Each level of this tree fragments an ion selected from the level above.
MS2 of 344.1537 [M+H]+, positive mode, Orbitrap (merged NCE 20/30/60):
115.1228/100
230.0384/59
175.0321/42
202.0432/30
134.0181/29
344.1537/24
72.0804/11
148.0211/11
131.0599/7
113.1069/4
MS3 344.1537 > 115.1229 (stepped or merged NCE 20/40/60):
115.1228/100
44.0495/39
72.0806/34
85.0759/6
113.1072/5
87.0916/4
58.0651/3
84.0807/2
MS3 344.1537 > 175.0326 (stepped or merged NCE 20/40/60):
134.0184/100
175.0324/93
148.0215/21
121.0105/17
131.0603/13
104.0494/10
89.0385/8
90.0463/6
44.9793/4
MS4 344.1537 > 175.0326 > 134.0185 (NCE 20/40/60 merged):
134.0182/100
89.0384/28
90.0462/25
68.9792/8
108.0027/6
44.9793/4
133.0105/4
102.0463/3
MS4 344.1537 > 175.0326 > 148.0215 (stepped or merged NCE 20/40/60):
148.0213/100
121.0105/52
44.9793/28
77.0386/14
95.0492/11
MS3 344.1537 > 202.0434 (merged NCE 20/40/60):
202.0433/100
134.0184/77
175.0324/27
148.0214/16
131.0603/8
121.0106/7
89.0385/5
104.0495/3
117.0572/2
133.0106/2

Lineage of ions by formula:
C17H22N5OS+ -(C11H7N3OS)-> C6H15N2+
C17H22N5OS+ -(C7H14N2O)-> C10H8N3S+
Q: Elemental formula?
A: C17H21N5OS
Q: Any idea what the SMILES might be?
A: CCN1CCN(C(c2ccccc2)c2sc3ncnn3c2O)CC1
